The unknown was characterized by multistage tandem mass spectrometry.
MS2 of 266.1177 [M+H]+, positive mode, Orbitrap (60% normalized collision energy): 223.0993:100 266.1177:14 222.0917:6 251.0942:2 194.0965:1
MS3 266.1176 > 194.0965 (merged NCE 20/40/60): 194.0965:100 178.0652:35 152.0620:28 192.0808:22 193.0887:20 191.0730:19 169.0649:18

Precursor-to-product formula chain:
C17H16NO2+ -(C3H4O2)-> C14H12N+
Question: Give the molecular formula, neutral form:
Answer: C17H15NO2
Question: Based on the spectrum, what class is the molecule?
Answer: Organoheterocyclic compounds > Quinolines and derivatives > Phenylquinolines
Question: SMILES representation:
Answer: COc1ccc2c(-c3ccc(O)c(C)c3)ccnc2c1
